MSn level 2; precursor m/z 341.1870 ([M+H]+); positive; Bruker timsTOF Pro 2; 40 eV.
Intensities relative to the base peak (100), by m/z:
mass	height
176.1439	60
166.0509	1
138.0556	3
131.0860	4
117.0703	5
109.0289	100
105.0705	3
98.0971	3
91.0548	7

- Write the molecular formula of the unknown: C20H24N2O3
- SMILES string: Cc1occc1C(=O)NCC(=O)N1CCCC(c2ccccc2)CC1
